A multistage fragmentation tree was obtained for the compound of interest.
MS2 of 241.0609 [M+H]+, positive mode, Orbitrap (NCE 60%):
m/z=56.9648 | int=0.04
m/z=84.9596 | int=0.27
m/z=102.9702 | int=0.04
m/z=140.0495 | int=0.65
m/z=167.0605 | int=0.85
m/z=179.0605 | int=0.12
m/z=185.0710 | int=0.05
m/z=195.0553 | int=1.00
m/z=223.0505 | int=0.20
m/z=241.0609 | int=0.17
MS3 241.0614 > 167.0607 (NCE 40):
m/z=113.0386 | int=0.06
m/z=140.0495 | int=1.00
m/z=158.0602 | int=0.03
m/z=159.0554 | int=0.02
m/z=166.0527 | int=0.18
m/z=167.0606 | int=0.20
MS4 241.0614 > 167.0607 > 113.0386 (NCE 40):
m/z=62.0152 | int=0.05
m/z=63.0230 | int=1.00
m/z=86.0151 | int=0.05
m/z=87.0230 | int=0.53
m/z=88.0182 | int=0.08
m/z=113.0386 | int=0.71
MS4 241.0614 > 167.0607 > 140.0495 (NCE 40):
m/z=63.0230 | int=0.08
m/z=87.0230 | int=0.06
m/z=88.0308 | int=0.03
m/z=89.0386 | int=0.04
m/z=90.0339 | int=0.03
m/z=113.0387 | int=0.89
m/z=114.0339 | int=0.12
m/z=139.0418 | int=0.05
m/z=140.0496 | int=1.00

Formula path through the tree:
C13H9N2O3+ -(C2H2O3)-> C11H7N2+ -(C2H2N2)-> C9H5+
C13H9N2O3+ -(C2H2O3)-> C11H7N2+ -(CHN)-> C10H6N+
1. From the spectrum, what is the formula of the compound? C13H8N2O3
2. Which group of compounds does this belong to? Phenanthrolines
3. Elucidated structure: O=C(O)c1c[nH]c2c(ccc3cccnc32)c1=O
4. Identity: 1,4-DPCA
